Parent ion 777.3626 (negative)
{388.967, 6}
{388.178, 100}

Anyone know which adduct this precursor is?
[2M-H]-
What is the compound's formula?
C22H23N5O2
Fragment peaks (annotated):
388.178 C22H22N5O2-
Instrument:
Bruker timsTOF Pro 2
Collision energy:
40 eV
CCS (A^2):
266.2
